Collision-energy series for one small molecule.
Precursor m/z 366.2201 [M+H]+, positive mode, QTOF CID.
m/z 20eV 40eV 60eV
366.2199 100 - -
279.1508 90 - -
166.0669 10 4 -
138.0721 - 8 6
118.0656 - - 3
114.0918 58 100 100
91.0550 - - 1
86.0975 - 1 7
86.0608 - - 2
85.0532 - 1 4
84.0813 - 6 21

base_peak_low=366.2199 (C19H29FN3O3+); base_peak_high=114.0918 (C6H12NO+)
Assigned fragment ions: 279.1508 C15H20FN2O2+, 166.0669 C9H9FNO+, 114.0918 C6H12NO+, 84.0813 C5H10N+
Which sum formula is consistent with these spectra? C19H28FN3O3
Structure, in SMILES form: CCN1CCOCC1C(=O)NCC(c1cccc(F)c1)N1CCOCC1
